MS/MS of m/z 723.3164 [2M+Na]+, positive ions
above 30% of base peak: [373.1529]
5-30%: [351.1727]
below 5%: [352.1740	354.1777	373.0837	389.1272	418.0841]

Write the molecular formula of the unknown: C21H22N2O3
Assigned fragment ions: 373.1529 C21H22N2NaO3+
Compute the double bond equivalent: 12
Which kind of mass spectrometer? Bruker timsTOF Pro 2
CE: 20 eV
CCS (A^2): 257.3
